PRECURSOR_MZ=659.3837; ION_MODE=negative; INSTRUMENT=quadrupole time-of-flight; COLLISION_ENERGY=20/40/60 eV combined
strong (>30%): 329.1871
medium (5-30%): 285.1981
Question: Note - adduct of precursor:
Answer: [2M-H]-
Question: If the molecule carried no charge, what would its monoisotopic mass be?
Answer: 330.1943
Question: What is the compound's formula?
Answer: C19H26N2O3
Question: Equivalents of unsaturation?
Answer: 8
Question: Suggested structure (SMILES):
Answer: CN(CC(=O)O)C1CCCN(C(=O)c2ccc3c(c2)CCC3)CC1
